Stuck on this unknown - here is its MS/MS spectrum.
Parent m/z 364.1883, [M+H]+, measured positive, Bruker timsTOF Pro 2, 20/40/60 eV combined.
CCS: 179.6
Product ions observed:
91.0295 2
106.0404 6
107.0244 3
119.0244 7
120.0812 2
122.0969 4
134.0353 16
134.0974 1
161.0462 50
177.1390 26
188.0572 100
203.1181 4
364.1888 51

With [M+H]+ as the ion type, we get M = 364.1883 - 1.0073 = 363.1810.
Only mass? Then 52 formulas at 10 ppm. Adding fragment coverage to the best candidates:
C19H21N7O +0.7 ppm, 100%
C16H22FN7O2 -2.4 ppm, 100%
C17H26N5O2P -3.8 ppm, 100%
C18H26ClN5O -4.3 ppm, 100%
Result: C19H21N7O (+0.7 ppm, RDBE 13). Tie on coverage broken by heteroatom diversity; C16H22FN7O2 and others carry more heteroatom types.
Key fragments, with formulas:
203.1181 C12H15N2O+, loss of C7H7N5
188.0572 C8H6N5O+, loss of C11H16N2
177.1390 C11H17N2+, loss of C8H5N5O
134.0353 C6H4N3O+, loss of C13H18N4
122.0969 C8H12N+, loss of C11H10N6O
119.0244 C6H3N2O+, loss of C13H19N5
106.0404 C5H4N3+, loss of C14H18N4O
Substructure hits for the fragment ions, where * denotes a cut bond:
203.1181 *C(=O)N1CCC(c2ccc(C)nc2)CC1
188.0572 *C(=O)Nc1ccc(-n2nccn2)nc1
177.1390 *N1CCC(c2ccc(C)nc2)CC1
119.0244 *C(=O)Nc1ccc(*)nc1
Answer: C19H21N7O, Cc1ccc(C2CCN(C(=O)Nc3ccc(-n4nccn4)nc3)CC2)cn1
